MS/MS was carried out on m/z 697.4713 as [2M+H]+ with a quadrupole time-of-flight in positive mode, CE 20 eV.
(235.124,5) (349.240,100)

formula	C19H29FN4O
precursor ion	C38H59F2N8O2+
fragments	349.240 C19H30FN4O+; 235.124 C13H16FN2O+
smiles	CCN1CCN(c2ccc(C(=O)N(C)C3CCNCC3)cc2F)CC1
